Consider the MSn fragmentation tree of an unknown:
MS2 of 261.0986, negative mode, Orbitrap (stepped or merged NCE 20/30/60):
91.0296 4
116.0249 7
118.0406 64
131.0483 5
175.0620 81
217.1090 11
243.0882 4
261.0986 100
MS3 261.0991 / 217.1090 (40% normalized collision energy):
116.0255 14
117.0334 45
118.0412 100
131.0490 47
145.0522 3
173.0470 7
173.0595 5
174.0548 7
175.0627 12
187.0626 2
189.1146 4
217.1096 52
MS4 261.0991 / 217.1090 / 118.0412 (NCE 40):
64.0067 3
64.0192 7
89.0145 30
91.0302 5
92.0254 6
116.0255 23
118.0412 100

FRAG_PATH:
C12H13N4O3-, minus CO2 gives C11H13N4O-, minus C5H9NO gives C6H4N3-
Adduct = [M-H]-
Formula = C12H14N4O3
Smiles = CN(CCCC(=O)O)C(=O)c1ncnc2[nH]ccc12
